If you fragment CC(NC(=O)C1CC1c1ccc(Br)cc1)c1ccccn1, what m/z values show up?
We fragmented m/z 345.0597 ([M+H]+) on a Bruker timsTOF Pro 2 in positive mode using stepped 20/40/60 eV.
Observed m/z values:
345.0600 : 30 (C17H18BrN2O+)
144.0575 : 100 (C10H8O+)
123.0922 : 35 (C7H11N2+)
116.0623 : 37 (C9H8+)
115.0546 : 26 (C9H7+)
106.0654 : 85 (C7H8N+)
78.0339 : 9 (C5H4N+)
CCS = 180.6
